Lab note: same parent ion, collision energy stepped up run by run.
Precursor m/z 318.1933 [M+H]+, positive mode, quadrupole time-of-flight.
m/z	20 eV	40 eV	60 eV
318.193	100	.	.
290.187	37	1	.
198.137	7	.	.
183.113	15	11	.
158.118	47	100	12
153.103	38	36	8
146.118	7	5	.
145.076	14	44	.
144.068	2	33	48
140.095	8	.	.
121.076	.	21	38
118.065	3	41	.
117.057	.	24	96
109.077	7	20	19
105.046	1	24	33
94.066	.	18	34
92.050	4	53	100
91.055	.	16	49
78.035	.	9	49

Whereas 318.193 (C16H24N5O2+) is the most intense fragment under gentle conditions, 92.050 (C6H6N+) prevails under harsh ones.
1. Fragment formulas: 158.118 C8H16NO2+, 94.066 C6H8N+, 92.050 C6H6N+, 91.055 C7H7+, 78.035 C5H4N+
2. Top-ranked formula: C16H23N5O2
3. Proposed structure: COCC1CC(OC)CN1Cc1cn(Cc2cccnc2)nn1
4. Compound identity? 3-[(4-{[(2S,4R)-4-methoxy-2-(methoxymethyl)pyrrolidin-1-yl]methyl}-1H-1,2,3-triazol-1-yl)methyl]pyridine
